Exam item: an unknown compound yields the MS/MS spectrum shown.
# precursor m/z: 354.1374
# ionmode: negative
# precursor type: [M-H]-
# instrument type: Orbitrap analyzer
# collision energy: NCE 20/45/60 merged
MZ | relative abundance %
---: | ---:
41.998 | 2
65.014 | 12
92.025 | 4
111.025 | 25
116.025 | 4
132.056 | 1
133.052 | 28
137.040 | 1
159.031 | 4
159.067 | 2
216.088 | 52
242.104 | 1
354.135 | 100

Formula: C18H18FN5O2
Compound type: Macrolactams
Candidate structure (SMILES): CC1CNC(=O)c2cnn3ccc(nc23)NC(C)c2cc(F)ccc2O1
Chemical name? Repotrectinib
